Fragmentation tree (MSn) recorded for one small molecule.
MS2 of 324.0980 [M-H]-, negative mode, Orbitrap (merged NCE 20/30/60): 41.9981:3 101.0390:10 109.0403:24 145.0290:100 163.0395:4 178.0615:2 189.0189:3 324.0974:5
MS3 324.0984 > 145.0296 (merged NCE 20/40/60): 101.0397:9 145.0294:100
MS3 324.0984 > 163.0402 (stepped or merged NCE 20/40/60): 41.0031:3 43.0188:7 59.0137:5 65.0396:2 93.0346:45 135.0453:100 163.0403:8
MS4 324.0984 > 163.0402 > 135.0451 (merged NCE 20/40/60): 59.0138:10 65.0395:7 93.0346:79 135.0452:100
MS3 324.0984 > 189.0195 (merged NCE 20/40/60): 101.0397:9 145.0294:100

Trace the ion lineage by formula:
C17H14N3O4- -(C8H9N3O2)-> C9H5O2-
Formula	C17H15N3O4
Smiles	Cc1ccc(=O)n(CCNC(=O)c2cc(=O)c3ccccc3o2)n1
